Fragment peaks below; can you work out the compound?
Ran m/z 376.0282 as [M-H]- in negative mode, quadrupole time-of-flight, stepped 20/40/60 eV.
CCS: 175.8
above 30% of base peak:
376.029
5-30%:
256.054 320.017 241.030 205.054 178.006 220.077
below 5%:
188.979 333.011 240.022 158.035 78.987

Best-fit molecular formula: C15H12ClN5O3S. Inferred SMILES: O=S(C)(=O)c1ccc(Cl)c(C(=O)Nc2cccc(-c3nnn[nH]3)c2)c1.
